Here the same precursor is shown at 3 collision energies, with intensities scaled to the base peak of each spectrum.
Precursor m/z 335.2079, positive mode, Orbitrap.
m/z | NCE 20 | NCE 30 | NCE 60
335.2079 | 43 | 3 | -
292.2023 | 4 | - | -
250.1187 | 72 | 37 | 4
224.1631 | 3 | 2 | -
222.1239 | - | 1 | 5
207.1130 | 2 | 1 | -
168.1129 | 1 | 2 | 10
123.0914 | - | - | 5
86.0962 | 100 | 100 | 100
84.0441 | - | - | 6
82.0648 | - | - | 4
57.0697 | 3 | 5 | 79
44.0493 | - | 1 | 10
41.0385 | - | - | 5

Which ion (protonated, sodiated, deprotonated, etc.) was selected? [M+H]+. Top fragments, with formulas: 250.1187 C12H16N3O3+, 86.0962 C5H12N+, 57.0697 C4H9+, 44.0493 C2H6N+. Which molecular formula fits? C17H26N4O3. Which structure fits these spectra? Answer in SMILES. CC(C)CN1CC(C(=O)N2CCC(Cc3ncon3)CC2)CC1=O.
